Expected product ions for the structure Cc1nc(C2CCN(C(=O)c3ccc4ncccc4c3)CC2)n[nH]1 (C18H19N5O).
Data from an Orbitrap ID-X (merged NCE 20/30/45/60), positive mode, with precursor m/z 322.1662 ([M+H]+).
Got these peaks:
128.049: 11 | 130.065: 4 | 146.060: 27 | 156.044: 100 | 158.060: 2 | 322.166: 61
